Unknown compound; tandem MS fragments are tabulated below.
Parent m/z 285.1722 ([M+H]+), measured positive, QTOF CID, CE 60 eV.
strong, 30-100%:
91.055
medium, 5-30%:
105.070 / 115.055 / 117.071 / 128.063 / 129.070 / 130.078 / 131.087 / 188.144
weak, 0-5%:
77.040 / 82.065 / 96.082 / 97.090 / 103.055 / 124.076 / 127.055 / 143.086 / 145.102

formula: C16H20N4O
groups: amide; benzene ring; pyrrolidine
name: 1-(3-benzylpyrrolidin-1-yl)-2-(1H-1,2,4-triazol-1-yl)propan-1-one
smiles: CC(C(=O)N1CCC(Cc2ccccc2)C1)n1cncn1
